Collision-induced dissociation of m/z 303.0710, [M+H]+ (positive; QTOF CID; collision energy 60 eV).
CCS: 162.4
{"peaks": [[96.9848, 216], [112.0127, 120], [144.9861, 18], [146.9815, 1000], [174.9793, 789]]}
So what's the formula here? C13H13ClF2N2O2. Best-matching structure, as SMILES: CC1CN(C(=O)c2cc(F)c(Cl)cc2F)CC1C(N)=O.
